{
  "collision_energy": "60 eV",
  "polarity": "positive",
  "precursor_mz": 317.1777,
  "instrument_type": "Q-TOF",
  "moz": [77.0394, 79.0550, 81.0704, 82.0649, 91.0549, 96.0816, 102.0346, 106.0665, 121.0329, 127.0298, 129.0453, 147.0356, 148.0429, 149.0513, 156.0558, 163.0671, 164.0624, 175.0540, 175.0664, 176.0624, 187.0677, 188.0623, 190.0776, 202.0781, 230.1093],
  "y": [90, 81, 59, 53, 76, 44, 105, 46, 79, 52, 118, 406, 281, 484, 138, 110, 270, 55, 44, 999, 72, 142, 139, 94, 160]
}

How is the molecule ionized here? [M+H]+. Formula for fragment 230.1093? C13H13FN3+. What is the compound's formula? C17H21FN4O. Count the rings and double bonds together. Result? 9. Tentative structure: NC1CCOC1C1CCN(c2ncnc3c(F)cccc23)CC1.
